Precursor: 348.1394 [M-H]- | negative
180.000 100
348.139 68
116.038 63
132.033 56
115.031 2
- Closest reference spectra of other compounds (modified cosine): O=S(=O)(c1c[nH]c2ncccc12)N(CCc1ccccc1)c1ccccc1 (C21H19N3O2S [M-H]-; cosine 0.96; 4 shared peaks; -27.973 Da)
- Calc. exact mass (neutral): 349.1460
- Molecular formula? C17H23N3O3S
- Assign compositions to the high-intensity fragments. 180.000 C7H4N2O2S-; 116.038 C7H4N2-
- Structure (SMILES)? O=S(=O)(c1c[nH]c2ncccc12)N1CCOC2(CCCCCC2)C1
- Instrument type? Bruker timsTOF Pro 2
- Energy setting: 40 eV
- CCS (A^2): 180.7
